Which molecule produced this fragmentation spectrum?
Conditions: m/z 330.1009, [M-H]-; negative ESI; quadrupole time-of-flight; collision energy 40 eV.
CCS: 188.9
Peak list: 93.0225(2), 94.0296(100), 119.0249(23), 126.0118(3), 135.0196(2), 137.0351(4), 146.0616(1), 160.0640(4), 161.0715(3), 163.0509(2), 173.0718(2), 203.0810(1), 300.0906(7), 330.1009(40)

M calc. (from [M-H]-): 330.1009 + 1.0073 = 331.1082 Da
Of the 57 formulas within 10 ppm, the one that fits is C17H18ClN3O2 (-1.7 ppm, RDBE 10).
Annotated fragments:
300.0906 C16H15ClN3O-, loss of formaldehyde (CH2O)
161.0715 C9H9N2O-, loss of C8H8ClNO
137.0351 C6H5N2O2-, loss of C11H12ClN
126.0118 C6H5ClN-, loss of C11H12N2O2
119.0249 C6H3N2O-, loss of C11H14ClNO
94.0296 C5H4NO-, loss of C12H13ClN2O
Possible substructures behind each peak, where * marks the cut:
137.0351 *NC(=O)c1ccc(O)nc1
126.0118 *N(*)c1ccccc1Cl
119.0249 *NC(=O)c1ccc(*)nc1
94.0296 *c1ccc(O)nc1
The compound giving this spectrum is N-[1-(2-chlorophenyl)piperidin-3-yl]-6-hydroxypyridine-3-carboxamide, C17H18ClN3O2, SMILES c1(C(=O)NC2CCCN(c3ccccc3Cl)C2)ccc(O)nc1.
